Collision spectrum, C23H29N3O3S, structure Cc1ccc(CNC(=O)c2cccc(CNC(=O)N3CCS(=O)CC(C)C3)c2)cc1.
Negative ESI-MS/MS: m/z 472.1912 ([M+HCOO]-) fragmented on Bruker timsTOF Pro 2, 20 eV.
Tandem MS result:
(472.192,38); (426.187,97) C23H28N3O3S-; (408.176,52) C23H26N3O2S-; (350.189,3) C21H24N3O2-; (325.120,4); (322.157,100) C19H20N3O2-; (279.115,30) C17H15N2O2-
Collision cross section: 208.5
